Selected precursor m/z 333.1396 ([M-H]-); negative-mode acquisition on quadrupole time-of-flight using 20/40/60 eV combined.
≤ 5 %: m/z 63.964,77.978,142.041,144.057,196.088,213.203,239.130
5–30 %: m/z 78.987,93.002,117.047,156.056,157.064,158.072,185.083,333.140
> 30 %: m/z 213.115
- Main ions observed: 239.130 C14H15N4-, 213.115 C12H13N4-, 185.083 C10H9N4-, 158.072 C9H8N3-, 156.056 C9H6N3-, 144.057 C8H6N3-, 93.002 C2H5O2S-, 78.987 CH3O2S-
- Which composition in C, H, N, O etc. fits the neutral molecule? C16H22N4O2S
- Degree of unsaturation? 8
- Connectivity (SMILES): c1(N)nc(CN(C(C)CS(C)(=O)=O)C2CC2)nc2ccccc12
- Structure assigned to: 2-{[cyclopropyl(1-methanesulfonylpropan-2-yl)amino]methyl}quinazolin-4-amine
